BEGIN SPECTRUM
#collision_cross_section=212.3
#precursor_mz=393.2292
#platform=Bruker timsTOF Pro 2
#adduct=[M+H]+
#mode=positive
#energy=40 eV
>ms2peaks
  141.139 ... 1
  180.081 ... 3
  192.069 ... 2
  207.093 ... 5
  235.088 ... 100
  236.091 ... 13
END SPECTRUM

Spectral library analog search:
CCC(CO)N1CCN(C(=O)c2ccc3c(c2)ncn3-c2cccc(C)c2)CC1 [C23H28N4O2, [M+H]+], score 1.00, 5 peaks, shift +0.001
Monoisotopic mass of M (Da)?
392.2212
Possible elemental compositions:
C17H34Cl2N6 (-0.7 ppm), C23H28N4O2 (+1.8 ppm), C18H28F4N4O (+5.1 ppm), C21H38Cl2O2 (-7.6 ppm), C21H27F3N4 (+8.0 ppm); 55 CHNOPSFCl formulas within 10 ppm
Determine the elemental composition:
C23H28N4O2
SMILES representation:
Cc1cccc(-n2cnc3cc(C(=O)N4CCN(CC(C)(C)O)CC4)ccc32)c1
Name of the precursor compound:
2-methyl-1-{4-[1-(3-methylphenyl)-1H-1,3-benzodiazole-5-carbonyl]piperazin-1-yl}propan-2-ol
